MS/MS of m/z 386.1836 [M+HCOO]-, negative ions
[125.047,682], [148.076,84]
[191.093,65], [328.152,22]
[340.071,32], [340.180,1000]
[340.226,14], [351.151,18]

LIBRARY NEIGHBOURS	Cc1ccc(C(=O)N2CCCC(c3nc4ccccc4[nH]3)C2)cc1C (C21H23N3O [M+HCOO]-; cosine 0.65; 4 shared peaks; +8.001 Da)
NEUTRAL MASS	341.1852
FORMULA	C18H23N5O2
FRAGMENTS	340.180 C18H22N5O2-, 148.076 C9H10NO-, 125.047 C4H5N4O-
NEUTRAL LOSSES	CH2O2 (formic acid from the adduct) to 340.180
SMILES	Cc1cccc(C)c1C(=O)N1CCC(n2cnc(C(N)=O)c2N)CC1
INSTRUMENT	Bruker timsTOF Pro 2
COLLISION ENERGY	20 eV
CCS	196.1
